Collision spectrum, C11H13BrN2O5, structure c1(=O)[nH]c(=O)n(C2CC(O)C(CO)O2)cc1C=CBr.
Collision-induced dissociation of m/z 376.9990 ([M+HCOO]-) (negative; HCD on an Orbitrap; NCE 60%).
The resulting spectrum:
| m/z | Rel. Int. | label |
| ----- | ----- | ----- |
| 41.9981 | 6 | CNO- |
| 44.9977 | 2 |  |
| 78.9184 | 100 | Br- |
